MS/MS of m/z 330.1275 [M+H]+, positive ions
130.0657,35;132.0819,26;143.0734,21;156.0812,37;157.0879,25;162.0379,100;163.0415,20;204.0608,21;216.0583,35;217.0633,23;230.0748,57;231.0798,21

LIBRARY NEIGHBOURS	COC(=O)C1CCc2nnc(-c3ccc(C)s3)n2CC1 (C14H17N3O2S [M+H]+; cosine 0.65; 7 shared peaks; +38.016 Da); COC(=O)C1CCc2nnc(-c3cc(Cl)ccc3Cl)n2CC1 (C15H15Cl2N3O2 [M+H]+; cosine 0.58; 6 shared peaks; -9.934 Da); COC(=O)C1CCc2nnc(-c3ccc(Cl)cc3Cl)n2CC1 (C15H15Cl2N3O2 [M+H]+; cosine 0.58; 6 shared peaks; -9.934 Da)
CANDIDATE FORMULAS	C17H19N3O2S (+1.3 ppm), C11H25Cl2N5S (-1.7 ppm), C14H20ClF4NO (+9.9 ppm); 53 CHNOPSFCl formulas within 10 ppm
FORMULA	C17H19N3O2S
PRECURSOR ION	C17H20N3O2S+
FRAGMENTS	230.0748 C12H12N3S+; 216.0583 C11H10N3S+; 130.0657 C9H8N+
RDBE	10
SMILES	O=C1CCCc2cc(-c3csc(N4CCOCC4)n3)ccc2N1
INSTRUMENT	Bruker timsTOF Pro 2
COLLISION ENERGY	60 eV
CCS	185.6
